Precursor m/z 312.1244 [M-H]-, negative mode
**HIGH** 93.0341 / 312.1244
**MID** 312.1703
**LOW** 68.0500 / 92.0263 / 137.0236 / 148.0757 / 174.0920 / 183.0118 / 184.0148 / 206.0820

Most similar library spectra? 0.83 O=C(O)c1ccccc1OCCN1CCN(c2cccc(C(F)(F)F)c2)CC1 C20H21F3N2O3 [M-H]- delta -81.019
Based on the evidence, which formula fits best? C18H19NO4
Assigned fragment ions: 206.0820 C11H12NO3-, 93.0341 C6H5O-, 92.0263 C6H4O-, 68.0500 C4H6N-
Structure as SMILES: O=C(O)c1cccc(OCCN2CCOc3ccccc3C2)c1
Instrument: Orbitrap ID-X
Energy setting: stepped or merged NCE 20/30/60
